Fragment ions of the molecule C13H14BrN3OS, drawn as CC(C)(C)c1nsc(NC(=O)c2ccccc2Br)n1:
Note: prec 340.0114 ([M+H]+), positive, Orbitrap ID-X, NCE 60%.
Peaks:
Large:
182.944
Medium:
94.041,172.959
Small:
154.949,186.921
